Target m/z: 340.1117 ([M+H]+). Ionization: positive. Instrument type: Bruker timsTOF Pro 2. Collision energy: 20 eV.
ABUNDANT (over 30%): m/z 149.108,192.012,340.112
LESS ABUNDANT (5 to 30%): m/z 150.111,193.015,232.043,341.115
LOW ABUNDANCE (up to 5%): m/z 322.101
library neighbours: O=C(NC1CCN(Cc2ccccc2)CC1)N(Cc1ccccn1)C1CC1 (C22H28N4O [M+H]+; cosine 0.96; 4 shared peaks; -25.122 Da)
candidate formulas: C18H17N3O2S (+0.8 ppm), C15H15F2N3O4 (+4.0 ppm), C23H14FNO (-4.5 ppm), C13H23FNO4PS (-7.4 ppm); 73 CHNOPSFCl formulas within 10 ppm
formula: C18H17N3O2S
precursor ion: C18H18N3O2S+
smiles: C1CC1N(Cc1ccccn1)C(=O)Cc1coc(-c2cccs2)n1
